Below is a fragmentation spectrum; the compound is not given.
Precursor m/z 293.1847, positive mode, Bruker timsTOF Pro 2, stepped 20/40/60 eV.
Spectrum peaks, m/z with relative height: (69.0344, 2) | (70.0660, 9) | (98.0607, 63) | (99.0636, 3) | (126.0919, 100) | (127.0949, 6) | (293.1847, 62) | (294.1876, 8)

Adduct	[M+H]+
Neutral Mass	292.1762
Precursor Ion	C14H24F3N2O+
Fragments	126.0919 C7H12NO+, 98.0607 C5H8NO+, 70.0660 C4H8N+
Diagnostic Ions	70.0660 = pyrrolinium (proline/pyrrolidine immonium)
Formula	C14H23F3N2O
Groups	lactam; secondary amine; trifluoromethyl
Smiles	O=C1CCCN1CCCNC1CCCC(C(F)(F)F)C1
